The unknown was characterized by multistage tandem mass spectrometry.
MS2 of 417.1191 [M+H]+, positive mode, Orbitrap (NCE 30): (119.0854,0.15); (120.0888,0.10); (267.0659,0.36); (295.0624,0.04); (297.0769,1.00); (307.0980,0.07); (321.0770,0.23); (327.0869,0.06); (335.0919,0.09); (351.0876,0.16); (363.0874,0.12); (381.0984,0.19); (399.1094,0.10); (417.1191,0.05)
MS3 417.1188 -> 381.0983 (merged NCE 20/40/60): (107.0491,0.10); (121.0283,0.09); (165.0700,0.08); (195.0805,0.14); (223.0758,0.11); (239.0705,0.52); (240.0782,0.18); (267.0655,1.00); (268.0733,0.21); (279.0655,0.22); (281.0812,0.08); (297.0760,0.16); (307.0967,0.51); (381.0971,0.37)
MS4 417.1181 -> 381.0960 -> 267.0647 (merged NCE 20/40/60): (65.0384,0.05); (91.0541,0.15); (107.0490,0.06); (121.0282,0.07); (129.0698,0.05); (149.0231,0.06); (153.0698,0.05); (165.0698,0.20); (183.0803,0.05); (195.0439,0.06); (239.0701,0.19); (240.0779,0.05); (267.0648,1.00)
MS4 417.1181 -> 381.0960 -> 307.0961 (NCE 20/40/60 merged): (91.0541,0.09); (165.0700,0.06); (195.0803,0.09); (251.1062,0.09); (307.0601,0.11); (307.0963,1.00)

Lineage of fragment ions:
C21H21O9+ -(H4O2)-> C21H17O7+ -(C5H6O3)-> C16H11O4+
Q: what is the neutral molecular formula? C21H20O9
Give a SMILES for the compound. O=c1c(-c2ccc(O)cc2)coc2c(C3OC(CO)C(O)C(O)C3O)c(O)ccc12
Identified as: Puerarin
Known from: Pueraria montana, Pueraria tuberosa, Pueraria edulis, Pueraria calycina
